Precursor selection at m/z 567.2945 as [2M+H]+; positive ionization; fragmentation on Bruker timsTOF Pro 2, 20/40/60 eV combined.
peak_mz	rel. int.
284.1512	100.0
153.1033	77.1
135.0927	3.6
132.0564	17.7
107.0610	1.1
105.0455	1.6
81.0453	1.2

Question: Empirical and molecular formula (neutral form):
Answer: C15H17N5O
Question: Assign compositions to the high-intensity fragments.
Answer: 284.1512 C15H18N5O+; 153.1033 C8H13N2O+; 135.0927 C8H11N2+; 132.0564 C7H6N3+
Question: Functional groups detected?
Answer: nitrile; pyridine; pyrazole
Question: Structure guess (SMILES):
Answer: N#Cc1ncccc1NCC1CCCOC1c1cn[nH]c1
